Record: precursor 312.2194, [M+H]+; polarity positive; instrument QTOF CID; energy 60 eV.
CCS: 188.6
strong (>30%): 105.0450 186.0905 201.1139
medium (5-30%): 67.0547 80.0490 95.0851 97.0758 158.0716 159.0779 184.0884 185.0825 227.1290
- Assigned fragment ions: 201.1139 C11H13N4+; 186.0905 C10H10N4+; 105.0450 C6H5N2+
- What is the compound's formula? C18H25N5
- Calculate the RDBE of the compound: 9
- Identify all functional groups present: primary amine; aniline nitrogen; pyridine; pyrimidine
- Putative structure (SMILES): c1c(CC)nc(-c2ccncc2)nc1NC1CCC(CN)CC1
- Title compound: 6-ethyl-2-(pyridin-4-yl)-N-[(1r,4r)-4-(aminomethyl)cyclohexyl]pyrimidin-4-amine
